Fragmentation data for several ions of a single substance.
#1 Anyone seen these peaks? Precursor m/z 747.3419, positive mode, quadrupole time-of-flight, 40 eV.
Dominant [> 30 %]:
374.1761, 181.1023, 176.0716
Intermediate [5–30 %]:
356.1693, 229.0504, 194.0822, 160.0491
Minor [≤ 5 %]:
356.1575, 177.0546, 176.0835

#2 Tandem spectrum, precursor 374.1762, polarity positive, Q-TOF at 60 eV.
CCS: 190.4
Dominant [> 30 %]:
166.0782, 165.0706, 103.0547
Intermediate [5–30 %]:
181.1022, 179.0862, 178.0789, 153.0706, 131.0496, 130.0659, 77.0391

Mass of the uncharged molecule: 373.1673 from 747.3419 as [2M+H]+, 373.1689 from 374.1762 as [M+H]+.
1. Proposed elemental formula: C24H23NO3
2. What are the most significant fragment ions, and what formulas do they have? from the [2M+H]+ precursor, 374.1761 C24H24NO3+, 356.1693 C24H22NO2+, 194.0822 C10H12NO3+, 181.1023 C14H13+, 176.0716 C10H10NO2+
3. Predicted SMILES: O=C(CCc1ccccc1C(=O)O)NC(Cc1ccccc1)c1ccccc1
4. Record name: 2-{2-[(1,2-diphenylethyl)carbamoyl]ethyl}benzoic acid
